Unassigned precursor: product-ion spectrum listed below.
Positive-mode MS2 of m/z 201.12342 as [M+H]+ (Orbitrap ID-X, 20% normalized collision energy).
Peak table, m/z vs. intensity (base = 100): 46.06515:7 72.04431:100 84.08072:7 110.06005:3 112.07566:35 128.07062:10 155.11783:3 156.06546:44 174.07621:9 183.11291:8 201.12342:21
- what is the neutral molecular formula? C9H16N2O3
- Structure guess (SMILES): CN(C)C(=O)N1CCC(C(=O)O)CC1
- Can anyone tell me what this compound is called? 1-(dimethylcarbamoyl)piperidine-4-carboxylic acid
